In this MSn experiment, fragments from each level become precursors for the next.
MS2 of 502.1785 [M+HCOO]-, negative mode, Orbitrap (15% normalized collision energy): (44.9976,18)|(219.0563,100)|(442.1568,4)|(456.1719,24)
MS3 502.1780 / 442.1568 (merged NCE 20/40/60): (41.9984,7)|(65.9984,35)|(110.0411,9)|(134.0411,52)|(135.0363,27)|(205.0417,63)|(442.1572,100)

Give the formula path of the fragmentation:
C28H25FN3O5-, minus C2H4O2 gives C26H21FN3O3-
FORMULA: C27H24FN3O3
SMILES: COc1cc(=O)n(-c2ccc(F)cc2)nc1C(=O)NCCC(c1ccccc1)c1ccccc1
